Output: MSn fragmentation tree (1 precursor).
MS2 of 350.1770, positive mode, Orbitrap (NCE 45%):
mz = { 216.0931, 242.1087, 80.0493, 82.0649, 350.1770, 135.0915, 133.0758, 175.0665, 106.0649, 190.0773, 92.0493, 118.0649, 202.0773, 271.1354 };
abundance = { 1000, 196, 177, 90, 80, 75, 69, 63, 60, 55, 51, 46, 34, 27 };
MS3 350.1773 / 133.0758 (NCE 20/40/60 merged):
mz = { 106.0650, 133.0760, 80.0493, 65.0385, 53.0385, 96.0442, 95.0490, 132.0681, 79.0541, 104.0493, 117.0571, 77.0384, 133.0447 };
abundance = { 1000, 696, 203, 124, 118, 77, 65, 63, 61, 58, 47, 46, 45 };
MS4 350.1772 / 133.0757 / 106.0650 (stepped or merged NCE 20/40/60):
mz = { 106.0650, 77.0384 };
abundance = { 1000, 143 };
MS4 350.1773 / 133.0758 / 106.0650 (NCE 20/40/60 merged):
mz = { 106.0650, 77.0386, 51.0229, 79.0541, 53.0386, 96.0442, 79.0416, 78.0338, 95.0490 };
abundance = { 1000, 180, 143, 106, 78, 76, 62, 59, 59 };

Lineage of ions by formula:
C20H21FN5+, minus C12H12FN3 gives C8H9N2+, minus CHN gives C7H8N+
C20H21FN5+, minus C12H12FN3 gives C8H9N2+, minus CHN gives C7H8N+
Question: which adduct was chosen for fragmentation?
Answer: [M+H]+
Question: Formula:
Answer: C20H20FN5
Question: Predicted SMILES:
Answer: Fc1c(-c2ccccc2)ncnc1N1CCN(Cc2ccncc2)CC1
